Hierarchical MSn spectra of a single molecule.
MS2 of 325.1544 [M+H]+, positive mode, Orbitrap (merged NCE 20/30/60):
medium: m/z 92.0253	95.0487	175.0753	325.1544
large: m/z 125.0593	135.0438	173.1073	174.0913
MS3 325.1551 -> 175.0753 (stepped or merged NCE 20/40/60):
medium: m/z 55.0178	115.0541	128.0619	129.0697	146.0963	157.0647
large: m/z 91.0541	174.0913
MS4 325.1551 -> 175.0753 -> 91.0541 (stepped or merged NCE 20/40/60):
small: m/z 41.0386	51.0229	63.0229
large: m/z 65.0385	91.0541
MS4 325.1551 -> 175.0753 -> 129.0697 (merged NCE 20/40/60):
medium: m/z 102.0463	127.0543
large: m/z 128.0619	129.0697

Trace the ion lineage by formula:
C19H21N2O3+ -(C8H10N2O)-> C11H11O2+ -(C4H4O2)-> C7H7+
C19H21N2O3+ -(C8H10N2O)-> C11H11O2+ -(CH2O2)-> C10H9+
1. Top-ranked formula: C19H20N2O3
2. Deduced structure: COc1cccc(C(=O)NC2CCC(=O)NC2c2ccccc2)c1
